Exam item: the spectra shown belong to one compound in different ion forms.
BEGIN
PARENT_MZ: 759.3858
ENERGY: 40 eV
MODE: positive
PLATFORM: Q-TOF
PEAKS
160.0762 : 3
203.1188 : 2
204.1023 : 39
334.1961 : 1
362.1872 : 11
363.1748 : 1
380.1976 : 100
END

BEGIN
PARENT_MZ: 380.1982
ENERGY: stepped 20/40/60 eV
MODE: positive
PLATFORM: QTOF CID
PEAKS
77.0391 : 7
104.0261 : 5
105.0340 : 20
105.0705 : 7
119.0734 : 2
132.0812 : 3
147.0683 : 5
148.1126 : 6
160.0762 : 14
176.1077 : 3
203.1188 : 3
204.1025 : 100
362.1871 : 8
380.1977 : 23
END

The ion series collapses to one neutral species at 379.1893 from 759.3858 as [2M+H]+, 379.1909 from 380.1982 as [M+H]+.
{"formula": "C22H25N3O3", "fragments": "from the [2M+H]+ precursor, 380.1976 C22H26N3O3+, 362.1872 C22H24N3O2+, 204.1023 C12H14NO2+, 160.0762 C10H10NO+", "smiles": "CCN(CC)C(=O)c1ccc(C(=O)NC2CCN(c3ccccc3)C2=O)cc1", "name": "N1,N1-diethyl-N4-(2-oxo-1-phenylpyrrolidin-3-yl)benzene-1,4-dicarboxamide"}
